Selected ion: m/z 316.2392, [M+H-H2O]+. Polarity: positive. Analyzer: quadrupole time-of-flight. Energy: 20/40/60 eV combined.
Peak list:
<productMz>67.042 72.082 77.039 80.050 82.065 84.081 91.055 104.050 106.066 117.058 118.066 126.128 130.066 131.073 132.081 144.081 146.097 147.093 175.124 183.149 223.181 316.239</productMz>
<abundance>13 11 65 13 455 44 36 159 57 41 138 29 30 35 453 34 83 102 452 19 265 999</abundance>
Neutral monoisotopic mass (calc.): 333.2416. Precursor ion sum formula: C19H30N3O+. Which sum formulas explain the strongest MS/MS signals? 175.124 C11H15N2+; 132.081 C9H10N+; 82.065 C5H8N+. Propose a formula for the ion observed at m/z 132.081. C9H10N+. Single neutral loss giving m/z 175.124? C8H15NO. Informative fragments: 91.055 = benzyl/tropylium; 84.081 = tetrahydropyridinium (piperidine type); 77.039 = phenyl. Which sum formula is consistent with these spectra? C19H31N3O2. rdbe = 6. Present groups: amide, secondary amine, benzene ring, piperidine. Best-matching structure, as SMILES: CNC(=O)COc1ccccc1CNC1CC(C)(C)NC(C)(C)C1.
